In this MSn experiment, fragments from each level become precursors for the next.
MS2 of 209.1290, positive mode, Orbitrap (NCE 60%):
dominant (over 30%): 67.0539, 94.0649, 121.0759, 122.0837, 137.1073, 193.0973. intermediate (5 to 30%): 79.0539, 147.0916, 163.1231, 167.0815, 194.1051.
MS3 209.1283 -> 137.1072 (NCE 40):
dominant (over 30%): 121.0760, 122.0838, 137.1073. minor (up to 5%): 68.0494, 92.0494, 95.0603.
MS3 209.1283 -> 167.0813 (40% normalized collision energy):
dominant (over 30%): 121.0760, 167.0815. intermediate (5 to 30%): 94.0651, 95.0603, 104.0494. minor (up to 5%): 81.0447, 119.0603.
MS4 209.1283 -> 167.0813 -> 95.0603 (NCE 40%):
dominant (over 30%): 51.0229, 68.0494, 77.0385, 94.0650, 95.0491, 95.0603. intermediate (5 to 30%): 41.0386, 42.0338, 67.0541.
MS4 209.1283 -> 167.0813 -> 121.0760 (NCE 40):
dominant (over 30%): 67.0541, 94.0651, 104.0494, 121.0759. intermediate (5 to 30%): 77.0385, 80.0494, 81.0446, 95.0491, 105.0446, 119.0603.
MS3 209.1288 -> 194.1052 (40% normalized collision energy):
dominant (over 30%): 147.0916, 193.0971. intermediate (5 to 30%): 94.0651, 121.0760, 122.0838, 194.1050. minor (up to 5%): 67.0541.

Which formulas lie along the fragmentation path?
C11H17N2O2+ -(C3H4O2)-> C8H13N2+
C11H17N2O2+ -(C3H6)-> C8H11N2O2+ -(C3H4O2)-> C5H7N2+
C11H17N2O2+ -(C3H6)-> C8H11N2O2+ -(CH2O2)-> C7H9N2+
C11H17N2O2+ -(CH3)-> C10H14N2O2+
Question: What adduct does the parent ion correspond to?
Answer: [M+H]+
Question: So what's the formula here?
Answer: C11H16N2O2
Question: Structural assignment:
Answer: CC(C)c1nc2c([nH]1)CC(C(=O)O)CC2
